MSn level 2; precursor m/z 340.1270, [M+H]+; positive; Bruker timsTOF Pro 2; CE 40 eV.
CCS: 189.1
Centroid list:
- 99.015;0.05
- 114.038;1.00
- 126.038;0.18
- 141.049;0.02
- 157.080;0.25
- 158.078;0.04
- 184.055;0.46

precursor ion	C14H22N5OS2+
fragments	184.055 C7H10N3OS+, 157.080 C7H13N2S+, 126.038 C6H8NS+, 114.038 C5H8NS+, 99.015 C4H5NS+
formula	C14H21N5OS2
smiles	CCCCc1nnc(NC(=O)N(C)Cc2cnc(CC)s2)s1
